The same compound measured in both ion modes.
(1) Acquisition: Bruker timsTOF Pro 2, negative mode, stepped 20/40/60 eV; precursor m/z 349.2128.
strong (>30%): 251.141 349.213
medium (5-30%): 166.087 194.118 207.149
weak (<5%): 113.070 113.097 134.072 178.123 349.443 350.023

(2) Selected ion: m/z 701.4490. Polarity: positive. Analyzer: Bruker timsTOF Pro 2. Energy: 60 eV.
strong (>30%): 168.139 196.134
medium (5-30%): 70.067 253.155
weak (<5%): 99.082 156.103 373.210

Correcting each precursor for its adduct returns 350.2201 from 349.2128 as [M-H]-, 350.2209 from 701.4490 as [2M+H]+.
1. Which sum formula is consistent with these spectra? C19H30N2O4
2. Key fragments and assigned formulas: from the [2M+H]+ precursor, 253.155 C13H21N2O3+, 196.134 C11H18NO2+, 168.139 C10H18NO+, 99.082 C6H11O+, 70.067 C4H8N+
3. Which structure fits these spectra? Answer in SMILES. CC(C)(C)CC(=O)N1CCCC1C(=O)N1CCC2(CC1)CC2C(=O)O
